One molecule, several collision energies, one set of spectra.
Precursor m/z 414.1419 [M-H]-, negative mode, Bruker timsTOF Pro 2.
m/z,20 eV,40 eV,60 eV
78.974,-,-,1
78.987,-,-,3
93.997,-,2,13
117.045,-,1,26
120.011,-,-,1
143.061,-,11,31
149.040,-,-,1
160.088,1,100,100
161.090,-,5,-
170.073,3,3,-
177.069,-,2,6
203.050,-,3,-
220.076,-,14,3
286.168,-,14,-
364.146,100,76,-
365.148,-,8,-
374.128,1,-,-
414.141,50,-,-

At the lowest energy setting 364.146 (C16H22N5O3S-) is the base peak; at the highest, 160.088 (C9H10N3-) is.
fragments: 364.146 C16H22N5O3S-; 220.076 C7H14N3O3S-; 160.088 C9H10N3-; 143.061 C9H7N2-; 117.045 C7H5N2-; 93.997 CH4NO2S-
formula: C17H23F2N5O3S
smiles: CC(NC(=O)CN1CCN(S(C)(=O)=O)CC1)c1nc2ccccc2n1C(F)F
